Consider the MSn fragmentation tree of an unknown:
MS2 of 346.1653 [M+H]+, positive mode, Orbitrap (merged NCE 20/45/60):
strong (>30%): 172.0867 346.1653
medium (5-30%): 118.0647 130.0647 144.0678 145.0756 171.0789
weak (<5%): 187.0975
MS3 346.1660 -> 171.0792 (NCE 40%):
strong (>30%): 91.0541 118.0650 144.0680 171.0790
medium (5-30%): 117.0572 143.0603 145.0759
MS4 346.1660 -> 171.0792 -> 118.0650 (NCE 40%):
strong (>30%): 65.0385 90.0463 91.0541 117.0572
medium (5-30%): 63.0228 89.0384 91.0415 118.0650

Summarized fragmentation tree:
C20H20N5O+ -(C10H11N2O)-> C10H9N3+ -(C2HN2)-> C8H8N+
Q: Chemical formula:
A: C20H19N5O
Q: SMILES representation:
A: Cn1nccc1-c1ccc(CNC(=O)Cn2ccc3ccccc32)cn1
